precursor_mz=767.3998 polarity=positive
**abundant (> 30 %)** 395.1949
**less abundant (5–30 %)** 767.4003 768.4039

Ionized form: [2M+Na]+
Which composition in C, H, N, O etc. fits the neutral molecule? C21H28N2O4
Give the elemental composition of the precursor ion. C42H56N4NaO8+
Which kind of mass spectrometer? Bruker timsTOF Pro 2
Energy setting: 20 eV
CCS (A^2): 268.3
